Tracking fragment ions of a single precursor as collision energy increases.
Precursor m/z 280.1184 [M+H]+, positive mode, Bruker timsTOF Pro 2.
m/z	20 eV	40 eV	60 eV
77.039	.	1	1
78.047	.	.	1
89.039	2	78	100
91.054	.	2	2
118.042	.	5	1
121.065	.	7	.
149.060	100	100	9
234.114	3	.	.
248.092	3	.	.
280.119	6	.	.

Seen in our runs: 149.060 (C9H9O2+) tops the low-energy scan, 89.039 (C7H5+) tops the high-energy scan.
Give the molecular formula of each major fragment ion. 149.060 C9H9O2+; 89.039 C7H5+. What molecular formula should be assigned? C14H17NO5. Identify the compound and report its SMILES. C1C(C(=O)O)OCCN1C(=O)c1ccc(COC)cc1.
